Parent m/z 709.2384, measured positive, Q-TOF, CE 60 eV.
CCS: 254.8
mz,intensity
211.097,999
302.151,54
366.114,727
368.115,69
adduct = [2M+Na]+
neutral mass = 343.1242
precursor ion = C38H42N2NaO6S2+
fragments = 366.114 C19H21NNaO3S+
formula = C19H21NO3S
rdbe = 10
groups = amide; sulfone; benzene ring
name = N-[3-(phenylmethanesulfonylmethyl)phenyl]cyclobutanecarboxamide
smiles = c1cccc(CS(=O)(=O)Cc2cccc(NC(=O)C3CCC3)c2)c1
